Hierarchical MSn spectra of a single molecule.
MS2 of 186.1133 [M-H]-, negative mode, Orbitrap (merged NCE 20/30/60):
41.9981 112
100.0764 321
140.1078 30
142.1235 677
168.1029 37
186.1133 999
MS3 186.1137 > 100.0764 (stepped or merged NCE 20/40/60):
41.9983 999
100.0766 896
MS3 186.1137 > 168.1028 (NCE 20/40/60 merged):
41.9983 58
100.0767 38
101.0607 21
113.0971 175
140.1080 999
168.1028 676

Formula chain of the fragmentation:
C9H16NO3- -(C4H6O2)-> C5H10NO-
C9H16NO3- -(H2O)-> C9H14NO2-
Molecular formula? C9H17NO3
Proposed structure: CC(C)(C)C(=O)NCCCC(=O)O
Best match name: Pivagabine
